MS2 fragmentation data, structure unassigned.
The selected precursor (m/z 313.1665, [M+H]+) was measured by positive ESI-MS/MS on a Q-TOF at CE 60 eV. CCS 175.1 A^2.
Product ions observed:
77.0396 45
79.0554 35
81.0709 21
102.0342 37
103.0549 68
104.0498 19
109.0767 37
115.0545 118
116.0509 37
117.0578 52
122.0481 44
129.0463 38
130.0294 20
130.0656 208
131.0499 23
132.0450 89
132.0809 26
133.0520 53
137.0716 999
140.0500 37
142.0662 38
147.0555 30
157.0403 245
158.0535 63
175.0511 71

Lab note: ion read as [M+H]+, so M = 313.1665 - 1.0073 = 312.1592 Da.
formula_candidates=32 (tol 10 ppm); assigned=C17H20N4O2; error=+1.9 ppm; rdbe=10
Proposed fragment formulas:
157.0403 C9H5N2O+, loss of C8H16N2O
137.0716 C7H9N2O+, loss of C10H12N2O
132.0450 C8H6NO+, loss of C9H15N3O
130.0656 C9H8N+, loss of C8H13N3O2
115.0545 C9H7+, loss of C8H14N4O2
Observed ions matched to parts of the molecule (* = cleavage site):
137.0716 *C(=O)c1c(C)nn(C)c1C
132.0450 *Cc1c(*)cccc1C(N)=O
130.0656 *c1cccc2c1CCCN2*
Confirmed: Cc1nn(C)c(C)c1C(=O)N1CCCc2c(C(N)=O)cccc21 (C17H20N4O2).
